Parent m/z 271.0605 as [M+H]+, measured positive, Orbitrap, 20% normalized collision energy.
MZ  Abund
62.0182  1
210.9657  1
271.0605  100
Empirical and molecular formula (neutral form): C15H10O5.
